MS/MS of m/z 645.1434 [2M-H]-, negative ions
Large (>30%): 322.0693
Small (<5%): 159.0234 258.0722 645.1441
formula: C11H15F2N3O4S
rdbe: 5
smiles: CCn1cc(S(=O)(=O)N2CCC(C(=O)O)C(F)(F)C2)cn1
instrument: Bruker timsTOF Pro 2
collision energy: 20 eV
ccs: 224.8
